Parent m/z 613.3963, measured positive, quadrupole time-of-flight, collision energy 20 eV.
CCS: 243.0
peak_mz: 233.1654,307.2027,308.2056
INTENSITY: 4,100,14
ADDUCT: [2M+H]+
FORMULA: C17H26N2O3
PRECURSOR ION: C34H53N4O6+
GROUPS: ester, amide, aniline nitrogen, benzene ring
SMILES: CCOC(=O)C(C)Nc1ccc(C)c(NC(=O)C(C)(C)C)c1
